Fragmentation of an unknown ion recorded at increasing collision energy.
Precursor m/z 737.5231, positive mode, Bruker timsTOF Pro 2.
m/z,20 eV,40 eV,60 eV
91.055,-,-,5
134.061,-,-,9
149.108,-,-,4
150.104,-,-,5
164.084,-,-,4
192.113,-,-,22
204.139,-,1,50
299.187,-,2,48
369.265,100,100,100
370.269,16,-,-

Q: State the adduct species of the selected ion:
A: [2M+H]+
Q: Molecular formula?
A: C22H32N4O
Q: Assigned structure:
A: Cc1n[nH]cc1C1CCN(C(=O)c2cccc(NCC(C)(C)C)c2C)CC1
Q: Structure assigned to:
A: N-(2,2-dimethylpropyl)-2-methyl-3-[4-(3-methyl-1H-pyrazol-4-yl)piperidine-1-carbonyl]aniline
